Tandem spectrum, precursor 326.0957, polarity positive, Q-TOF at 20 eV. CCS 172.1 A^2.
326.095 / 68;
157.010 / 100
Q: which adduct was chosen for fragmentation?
[M+H]+
State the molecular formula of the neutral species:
C14H13F2N3O4
Any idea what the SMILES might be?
O=C(c1ccc(F)c(O)c1F)N1CCC(c2n[nH]c(=O)o2)CC1
